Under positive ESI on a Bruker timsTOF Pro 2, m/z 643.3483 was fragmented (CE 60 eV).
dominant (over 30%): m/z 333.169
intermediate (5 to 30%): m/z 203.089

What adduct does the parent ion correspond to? [2M+Na]+. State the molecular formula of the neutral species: C18H22N4O. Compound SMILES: O=C(CCc1nnc[nH]1)N(C1CC1)C1CCCc2ccccc21.
